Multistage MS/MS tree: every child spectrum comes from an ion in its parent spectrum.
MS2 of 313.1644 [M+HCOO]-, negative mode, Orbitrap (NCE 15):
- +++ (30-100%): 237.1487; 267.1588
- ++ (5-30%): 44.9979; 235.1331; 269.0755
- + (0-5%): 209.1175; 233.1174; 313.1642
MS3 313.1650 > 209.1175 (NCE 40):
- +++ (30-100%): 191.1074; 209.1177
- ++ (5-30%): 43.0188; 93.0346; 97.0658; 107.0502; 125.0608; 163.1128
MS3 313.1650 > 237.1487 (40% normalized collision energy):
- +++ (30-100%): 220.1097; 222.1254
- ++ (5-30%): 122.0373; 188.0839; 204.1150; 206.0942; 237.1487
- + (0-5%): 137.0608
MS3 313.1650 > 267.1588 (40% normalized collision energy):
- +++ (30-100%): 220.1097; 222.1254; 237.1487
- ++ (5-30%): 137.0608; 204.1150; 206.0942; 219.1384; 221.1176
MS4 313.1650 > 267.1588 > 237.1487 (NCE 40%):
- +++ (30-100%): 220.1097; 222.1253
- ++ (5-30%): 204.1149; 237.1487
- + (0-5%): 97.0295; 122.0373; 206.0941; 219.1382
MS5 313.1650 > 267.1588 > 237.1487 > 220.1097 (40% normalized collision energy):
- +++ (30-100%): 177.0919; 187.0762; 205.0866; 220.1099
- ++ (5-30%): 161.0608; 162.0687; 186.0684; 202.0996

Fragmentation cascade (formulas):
C16H25O6- -(C4H8O3)-> C12H17O3-
C16H25O6- -(C2H4O3)-> C14H21O3-
C16H25O6- -(CH2O2)-> C15H23O4- -(CH2O)-> C14H21O3- -(CH5)-> C13H16O3-
Molecular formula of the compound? C15H24O4. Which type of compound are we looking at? Organic oxygen compounds > Organooxygen compounds > Carbonyl compounds. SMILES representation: C12(C)CC(O)CC(C)(C)C1C(=O)C=C(C)C2(O)CO. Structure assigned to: Ustusol b.
